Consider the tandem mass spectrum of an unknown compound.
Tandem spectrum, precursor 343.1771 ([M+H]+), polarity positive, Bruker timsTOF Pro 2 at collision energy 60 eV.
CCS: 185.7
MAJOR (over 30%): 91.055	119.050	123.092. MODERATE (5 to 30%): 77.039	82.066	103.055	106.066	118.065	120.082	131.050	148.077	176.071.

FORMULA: C18H22N4O3
SMILES: Cc1nn(C)c(C)c1CC(=O)NC(C)c1ccc2c(c1)NC(=O)CO2
